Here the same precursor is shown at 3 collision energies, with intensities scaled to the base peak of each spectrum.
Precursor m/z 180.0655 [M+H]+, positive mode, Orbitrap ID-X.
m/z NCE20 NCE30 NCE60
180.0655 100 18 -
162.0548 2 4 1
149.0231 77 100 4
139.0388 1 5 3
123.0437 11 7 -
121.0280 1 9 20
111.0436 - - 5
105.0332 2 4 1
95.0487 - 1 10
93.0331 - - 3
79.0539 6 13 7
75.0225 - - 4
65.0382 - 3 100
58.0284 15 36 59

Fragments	149.0231 C8H5O3+, 123.0437 C7H7O2+, 121.0280 C7H5O2+, 79.0539 C6H7+, 58.0284 C2H4NO+
Formula	C9H9NO3
Smiles	CNC(=O)c1cccc(C(=O)O)c1
Name	3-(methylcarbamoyl)benzoic Acid
